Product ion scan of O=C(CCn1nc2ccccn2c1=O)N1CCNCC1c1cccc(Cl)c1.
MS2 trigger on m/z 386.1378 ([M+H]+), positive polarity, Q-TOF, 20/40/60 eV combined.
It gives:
<msms>
<pt mz="98.061" abundance="18"/>
<pt mz="136.051" abundance="100"/>
<pt mz="148.051" abundance="11"/>
<pt mz="190.062" abundance="59"/>
<pt mz="233.090" abundance="6"/>
<pt mz="234.069" abundance="6"/>
<pt mz="251.095" abundance="11"/>
<pt mz="386.138" abundance="45"/>
</msms>
